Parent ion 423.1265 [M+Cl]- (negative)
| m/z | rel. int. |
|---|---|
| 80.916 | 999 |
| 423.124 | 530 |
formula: C19H24N4O3S
instrument: Orbitrap ID-X
collision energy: NCE 15
